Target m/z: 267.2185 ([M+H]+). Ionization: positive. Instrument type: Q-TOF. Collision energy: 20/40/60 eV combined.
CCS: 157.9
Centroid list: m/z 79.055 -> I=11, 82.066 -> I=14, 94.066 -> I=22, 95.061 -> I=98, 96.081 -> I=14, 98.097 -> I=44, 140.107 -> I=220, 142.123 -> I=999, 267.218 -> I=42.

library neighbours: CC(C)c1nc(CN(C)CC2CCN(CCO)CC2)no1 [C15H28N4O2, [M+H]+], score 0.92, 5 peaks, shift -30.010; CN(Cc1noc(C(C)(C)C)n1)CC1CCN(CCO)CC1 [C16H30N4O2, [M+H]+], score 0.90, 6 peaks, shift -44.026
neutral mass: 266.2107
formula: C14H26N4O
name: 2-[4-({methyl[(1-methyl-1H-imidazol-2-yl)methyl]amino}methyl)piperidin-1-yl]ethan-1-ol
smiles: C1(CN(C)Cc2nccn2C)CCN(CCO)CC1
